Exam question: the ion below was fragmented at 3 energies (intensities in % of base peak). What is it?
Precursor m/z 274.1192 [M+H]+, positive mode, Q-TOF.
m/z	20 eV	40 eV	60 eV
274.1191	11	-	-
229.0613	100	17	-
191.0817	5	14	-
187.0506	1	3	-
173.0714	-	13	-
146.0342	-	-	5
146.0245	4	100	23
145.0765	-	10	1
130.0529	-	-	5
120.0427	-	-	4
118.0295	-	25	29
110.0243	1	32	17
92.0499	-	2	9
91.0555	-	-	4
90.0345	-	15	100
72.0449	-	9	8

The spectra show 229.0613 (C12H9N2O3+) as the strongest signal at low energy, with 90.0345 (C6H4N+) taking its place at high energy.
Interpreted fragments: 229.0613 C12H9N2O3+, 191.0817 C10H11N2O2+, 173.0714 C10H9N2O+, 146.0245 C8H4NO2+, 118.0295 C7H4NO+, 110.0243 C5H4NO2+, 90.0345 C6H4N+. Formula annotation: C14H15N3O3. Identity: N-[3-(dimethylcarbamoyl)phenyl]-5-methyl-1,2-oxazole-3-carboxamide. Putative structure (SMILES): Cc1cc(C(=O)Nc2cccc(C(=O)N(C)C)c2)no1.
